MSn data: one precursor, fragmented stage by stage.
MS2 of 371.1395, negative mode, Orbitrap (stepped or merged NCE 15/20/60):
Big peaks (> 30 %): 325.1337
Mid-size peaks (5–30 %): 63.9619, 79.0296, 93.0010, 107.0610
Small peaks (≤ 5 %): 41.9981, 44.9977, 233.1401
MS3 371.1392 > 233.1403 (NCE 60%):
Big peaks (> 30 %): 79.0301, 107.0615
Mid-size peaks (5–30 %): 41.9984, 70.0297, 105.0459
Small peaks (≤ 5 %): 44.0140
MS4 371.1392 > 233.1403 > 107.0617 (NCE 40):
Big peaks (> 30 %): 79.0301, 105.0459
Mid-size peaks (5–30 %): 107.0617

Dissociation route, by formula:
C15H23N4O5S- -(C3H6O4S)-> C12H17N4O- -(C6H10N2O)-> C6H7N2-
Adduct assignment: [M+HCOO]-
Which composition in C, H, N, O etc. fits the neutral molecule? C14H22N4O3S
Any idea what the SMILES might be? CCc1ncncc1C(=O)NC1CCN(S(=O)(=O)CC)CC1
